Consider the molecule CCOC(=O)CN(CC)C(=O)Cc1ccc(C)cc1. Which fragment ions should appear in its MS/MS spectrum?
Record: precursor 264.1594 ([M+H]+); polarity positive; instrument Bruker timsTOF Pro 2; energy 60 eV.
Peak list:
77.0393 51
79.0550 38
103.0549 32
105.0704 100
Collision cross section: 164.3
